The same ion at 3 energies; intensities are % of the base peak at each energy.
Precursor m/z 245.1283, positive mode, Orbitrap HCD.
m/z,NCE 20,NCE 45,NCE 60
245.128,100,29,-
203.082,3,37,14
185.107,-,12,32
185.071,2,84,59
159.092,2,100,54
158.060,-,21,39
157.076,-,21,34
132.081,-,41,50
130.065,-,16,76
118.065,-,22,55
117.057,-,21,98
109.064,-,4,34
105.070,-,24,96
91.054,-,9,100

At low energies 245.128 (C14H17N2O2+) dominates the spectrum; 91.054 (C7H7+) does so at high energies.
Q: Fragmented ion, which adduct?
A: [M+H]+
Q: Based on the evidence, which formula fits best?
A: C14H16N2O2
Q: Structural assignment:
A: Cc1ccc(-n2ncc(C(=O)O)c2C(C)C)cc1
